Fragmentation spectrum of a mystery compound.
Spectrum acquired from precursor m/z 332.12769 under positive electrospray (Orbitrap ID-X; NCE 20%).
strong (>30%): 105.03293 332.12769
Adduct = [M+H]+
Neutral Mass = 331.1208
Precursor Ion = C21H18NO3+
Fragments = 105.03293 C7H5O+
Diagnostic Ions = 105.03293 = benzoyl
Formula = C21H17NO3
Rdbe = 14
Groups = ester; amide; benzene ring
Smiles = Cc1ccc(NC(=O)c2ccccc2)cc1OC(=O)c1ccccc1
